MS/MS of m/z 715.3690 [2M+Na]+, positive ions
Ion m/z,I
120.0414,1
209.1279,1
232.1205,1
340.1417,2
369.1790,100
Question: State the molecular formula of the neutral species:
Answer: C19H26N2O4
Question: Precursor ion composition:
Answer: C38H52N4NaO8+
Question: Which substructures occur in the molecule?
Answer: amide, lactam, benzene ring, piperidine
Question: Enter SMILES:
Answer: CCOc1ccccc1OC1CCN(C(=O)C2CC(=O)N(C)C2)CC1
Question: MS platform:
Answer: Bruker timsTOF Pro 2
Question: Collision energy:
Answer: 60 eV
Question: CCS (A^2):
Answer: 271.6
